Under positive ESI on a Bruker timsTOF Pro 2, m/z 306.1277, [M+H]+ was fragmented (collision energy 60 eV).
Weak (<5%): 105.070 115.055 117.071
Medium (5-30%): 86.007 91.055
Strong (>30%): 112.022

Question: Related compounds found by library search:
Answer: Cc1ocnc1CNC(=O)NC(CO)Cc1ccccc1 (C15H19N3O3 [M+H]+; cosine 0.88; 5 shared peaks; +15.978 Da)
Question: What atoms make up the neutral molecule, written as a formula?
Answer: C15H19N3O2S
Question: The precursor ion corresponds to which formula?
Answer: C15H20N3O2S+
Question: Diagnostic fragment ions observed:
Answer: 91.055 = benzyl/tropylium
Question: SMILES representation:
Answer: CC(NC(=O)NC(CO)Cc1ccccc1)c1nccs1
